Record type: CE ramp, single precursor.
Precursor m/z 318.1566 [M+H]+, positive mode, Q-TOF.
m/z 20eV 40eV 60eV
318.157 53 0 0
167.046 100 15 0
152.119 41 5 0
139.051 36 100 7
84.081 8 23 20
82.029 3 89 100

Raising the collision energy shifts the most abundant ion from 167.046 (C7H7N2O3+) to 82.029 (C4H4NO+).
For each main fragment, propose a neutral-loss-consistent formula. 167.046 C7H7N2O3+, 152.119 C8H14N3+, 139.051 C6H7N2O2+, 84.081 C5H10N+, 82.029 C4H4NO+. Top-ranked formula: C15H19N5O3. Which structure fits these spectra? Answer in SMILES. Cn1c(=O)ccn(CC(=O)N2CCCC(n3cccn3)C2)c1=O.
